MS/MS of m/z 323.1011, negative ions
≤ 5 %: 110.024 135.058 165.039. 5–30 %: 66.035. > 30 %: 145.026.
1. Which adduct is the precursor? [M-H]-
2. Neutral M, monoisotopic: 324.1086
3. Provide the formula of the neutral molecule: C16H15F3N2O2
4. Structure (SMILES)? O=C(c1ccc[nH]1)N1CCOC(c2ccc(C(F)(F)F)cc2)C1
5. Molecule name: 4-(1H-pyrrole-2-carbonyl)-2-[4-(trifluoromethyl)phenyl]morpholine
6. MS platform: Bruker timsTOF Pro 2
7. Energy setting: 60 eV
8. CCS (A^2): 182.2
